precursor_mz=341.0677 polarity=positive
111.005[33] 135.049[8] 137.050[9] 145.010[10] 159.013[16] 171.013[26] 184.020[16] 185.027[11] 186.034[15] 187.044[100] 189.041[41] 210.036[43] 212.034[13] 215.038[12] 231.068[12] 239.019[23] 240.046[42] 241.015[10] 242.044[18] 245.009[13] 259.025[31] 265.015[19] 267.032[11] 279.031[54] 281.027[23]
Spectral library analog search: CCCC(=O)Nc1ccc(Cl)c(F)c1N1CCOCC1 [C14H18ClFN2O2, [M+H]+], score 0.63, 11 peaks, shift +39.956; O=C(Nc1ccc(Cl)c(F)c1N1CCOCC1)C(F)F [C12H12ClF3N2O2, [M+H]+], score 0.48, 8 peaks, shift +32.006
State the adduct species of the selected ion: [M+H]+
Neutral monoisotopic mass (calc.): 340.0602
Which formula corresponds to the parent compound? C13H13ClF4N2O2
Identify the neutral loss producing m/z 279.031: C2H6O2
Elucidated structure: O=C(CC(F)(F)F)Nc1ccc(Cl)c(F)c1N1CCOCC1
Which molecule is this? N-[4-chloro-3-fluoro-2-(morpholin-4-yl)phenyl]-3,3,3-trifluoropropanamide
Which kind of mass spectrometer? Bruker timsTOF Pro 2
Collision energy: 40 eV
Collision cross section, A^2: 163.4
